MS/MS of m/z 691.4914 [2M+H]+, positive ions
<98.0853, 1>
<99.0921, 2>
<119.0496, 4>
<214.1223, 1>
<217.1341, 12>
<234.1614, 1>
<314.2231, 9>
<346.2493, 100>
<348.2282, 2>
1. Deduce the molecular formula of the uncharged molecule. C20H31N3O2
2. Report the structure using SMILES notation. C(c1cccc(C(=O)NC2CCCCC2OC)c1)N1CCN(C)CC1
3. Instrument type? Bruker timsTOF Pro 2
4. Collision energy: stepped 20/40/60 eV
5. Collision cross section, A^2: 265.8
